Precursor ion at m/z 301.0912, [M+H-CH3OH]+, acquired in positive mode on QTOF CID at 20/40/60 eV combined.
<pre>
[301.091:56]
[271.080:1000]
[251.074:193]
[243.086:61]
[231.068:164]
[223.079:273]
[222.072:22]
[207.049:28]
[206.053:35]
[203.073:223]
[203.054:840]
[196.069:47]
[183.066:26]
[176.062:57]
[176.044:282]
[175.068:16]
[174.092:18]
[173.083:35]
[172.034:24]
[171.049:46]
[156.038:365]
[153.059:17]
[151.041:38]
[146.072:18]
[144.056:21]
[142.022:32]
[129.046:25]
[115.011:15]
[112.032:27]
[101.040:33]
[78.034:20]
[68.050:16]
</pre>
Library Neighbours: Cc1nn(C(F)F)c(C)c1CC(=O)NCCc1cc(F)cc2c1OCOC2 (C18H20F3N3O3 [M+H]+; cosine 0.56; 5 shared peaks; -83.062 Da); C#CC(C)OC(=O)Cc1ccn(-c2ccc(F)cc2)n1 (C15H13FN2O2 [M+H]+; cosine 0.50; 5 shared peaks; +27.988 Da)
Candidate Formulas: C13H15F3N4O3 (+1.5 ppm), C16H14F2N4O2 (+5.0 ppm), C13H18ClF5N2 (+6.8 ppm), C10H24N2O6S2 (+7.7 ppm), C12H25FO5S2 (-7.8 ppm); 73 CHNOPSFCl formulas within 10 ppm
Formula: C13H15F3N4O3
Fragments: 271.080 C11H10F3N4O+; 223.079 C10H9F2N4+; 203.054 C7H6F3N4+
Smiles: COC1(c2nc(-c3cn(C)nc3C(F)(F)F)no2)CCOCC1
